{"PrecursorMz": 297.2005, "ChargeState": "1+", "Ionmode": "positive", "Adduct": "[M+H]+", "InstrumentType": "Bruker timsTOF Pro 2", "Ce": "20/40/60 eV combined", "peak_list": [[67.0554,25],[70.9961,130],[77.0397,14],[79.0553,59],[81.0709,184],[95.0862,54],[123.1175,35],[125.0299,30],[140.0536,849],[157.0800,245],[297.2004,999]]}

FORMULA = C16H28N2OS
SMILES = OCCC(NCc1csc(CCC)n1)C1CCCCC1
NAME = 3-cyclohexyl-3-{[(2-propyl-1,3-thiazol-4-yl)methyl]amino}propan-1-ol
